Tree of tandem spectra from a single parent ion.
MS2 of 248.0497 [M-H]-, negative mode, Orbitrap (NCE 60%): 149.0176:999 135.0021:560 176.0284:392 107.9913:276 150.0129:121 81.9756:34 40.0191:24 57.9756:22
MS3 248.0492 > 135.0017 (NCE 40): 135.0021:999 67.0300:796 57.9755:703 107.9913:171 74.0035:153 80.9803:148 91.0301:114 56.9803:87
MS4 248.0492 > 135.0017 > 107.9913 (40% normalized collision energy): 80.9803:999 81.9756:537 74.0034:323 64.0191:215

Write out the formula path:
C11H10N3O2S- -(C5H7NO2)-> C6H3N2S- -(CHN)-> C5H2NS-
Q: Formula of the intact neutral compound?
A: C11H11N3O2S
Q: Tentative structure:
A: O=C(O)C1CCCN1c1ncnc2sccc12
Q: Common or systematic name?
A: 1-{thieno[2,3-d]pyrimidin-4-yl}pyrrolidine-2-carboxylic acid
